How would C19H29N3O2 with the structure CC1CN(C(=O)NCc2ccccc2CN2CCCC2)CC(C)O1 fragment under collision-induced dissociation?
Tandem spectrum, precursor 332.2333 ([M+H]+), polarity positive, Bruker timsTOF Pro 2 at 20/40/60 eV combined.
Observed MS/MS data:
HIGH (30-100%) at m/z 217.135 [C13H17N2O+].
MID (5-30%) at m/z 91.055 [C7H7+]; 105.071 [C8H9+]; 118.066 [C8H8N+]; 146.061 [C9H8NO+]; 174.129 [C12H16N+]; 332.234 [C19H30N3O2+].
LOW (0-5%) at m/z 84.046 [C4H6NO+]; 119.050 [C8H7O+]; 142.087 [C7H12NO2+].
